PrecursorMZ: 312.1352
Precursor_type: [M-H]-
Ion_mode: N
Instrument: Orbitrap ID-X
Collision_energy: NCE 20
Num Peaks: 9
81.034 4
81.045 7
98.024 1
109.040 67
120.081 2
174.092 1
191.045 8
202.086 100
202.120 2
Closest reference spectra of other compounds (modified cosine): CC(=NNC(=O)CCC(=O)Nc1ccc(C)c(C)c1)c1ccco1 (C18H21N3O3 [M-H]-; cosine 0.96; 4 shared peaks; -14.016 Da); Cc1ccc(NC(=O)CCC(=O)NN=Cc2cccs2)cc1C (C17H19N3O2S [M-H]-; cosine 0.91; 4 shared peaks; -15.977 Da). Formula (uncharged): C17H19N3O3. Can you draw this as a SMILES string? Cc1ccc(NC(=O)CCC(=O)NN=Cc2ccco2)c(C)c1. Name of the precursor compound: N-(2,4-dimethylphenyl)-4-[2-(2-furylmethylene)hydrazino]-4-oxobutanamide.
